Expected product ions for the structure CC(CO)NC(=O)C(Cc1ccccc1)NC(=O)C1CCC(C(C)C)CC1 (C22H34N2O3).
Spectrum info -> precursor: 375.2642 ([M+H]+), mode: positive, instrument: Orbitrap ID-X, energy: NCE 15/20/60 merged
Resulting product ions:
55.054=4
57.070=10
58.065=6
59.049=3
69.069=63
76.075=61
83.085=17
86.060=4
103.054=4
120.080=100
125.132=5
205.133=3
272.201=36
300.196=68
357.253=32
375.264=5
